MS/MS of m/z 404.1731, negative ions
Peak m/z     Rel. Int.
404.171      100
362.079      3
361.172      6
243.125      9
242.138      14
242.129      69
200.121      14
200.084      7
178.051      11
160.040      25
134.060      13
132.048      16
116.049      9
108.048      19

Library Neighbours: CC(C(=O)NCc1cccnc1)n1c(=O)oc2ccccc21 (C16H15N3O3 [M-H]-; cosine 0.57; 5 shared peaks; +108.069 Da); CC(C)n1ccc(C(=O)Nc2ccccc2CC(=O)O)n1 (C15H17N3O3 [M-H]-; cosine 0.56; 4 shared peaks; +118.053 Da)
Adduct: [M-H]-
Candidate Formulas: C14H25ClFN9O2 (0.0 ppm), C22H23N5O3 (+0.7 ppm), C15H32FNO8S (-7.1 ppm), C14H32NO10P (+9.9 ppm); 106 CHNOPSFCl formulas within 10 ppm
Formula: C22H23N5O3
Precursor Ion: C22H22N5O3-
Neutral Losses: CHNO (isocyanic acid) to 361.172
Smiles: CC(C)n1ncc2c(C(=O)N3CC(C(N)=O)Oc4ccccc43)cc(C3CC3)nc21
Instrument: Bruker timsTOF Pro 2
Collision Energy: 20/40/60 eV combined
Ccs: 198.5
